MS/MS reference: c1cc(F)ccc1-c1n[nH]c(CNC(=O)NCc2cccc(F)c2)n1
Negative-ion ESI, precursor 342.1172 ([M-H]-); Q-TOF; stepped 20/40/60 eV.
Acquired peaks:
175.056; 25
191.074; 100 C9H8FN4-
192.070; 7
